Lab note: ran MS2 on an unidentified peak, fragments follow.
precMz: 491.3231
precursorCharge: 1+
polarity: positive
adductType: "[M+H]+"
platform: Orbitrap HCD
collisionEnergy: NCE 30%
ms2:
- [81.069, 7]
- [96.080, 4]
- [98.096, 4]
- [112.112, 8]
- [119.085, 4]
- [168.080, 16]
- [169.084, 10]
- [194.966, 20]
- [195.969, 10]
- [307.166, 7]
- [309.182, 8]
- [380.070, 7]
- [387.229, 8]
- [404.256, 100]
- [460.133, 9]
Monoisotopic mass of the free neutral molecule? 490.3169
Calculated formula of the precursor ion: C27H39N8O+
Dominant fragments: 404.256 C23H30N7+, 387.229 C23H27N6+, 309.182 C17H21N6+, 307.166 C17H19N6+, 98.096 C6H12N+, 96.080 C6H10N+, 81.069 C6H9+
Label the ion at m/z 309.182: C17H21N6+
Neutral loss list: C4H9NO (morpholine) to 404.256
Formula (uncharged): C27H38N8O
How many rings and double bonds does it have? 13
What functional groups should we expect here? primary amine; tertiary amine; aniline nitrogen; benzene ring; morpholine; imidazole; pyrimidine
Proposed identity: FLT3-IN-3
Give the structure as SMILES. C1CC(N)CCC1Nc1nc(Nc2ccc(CN3CCOCC3)cc2)c2ncn(C3CCCC3)c2n1
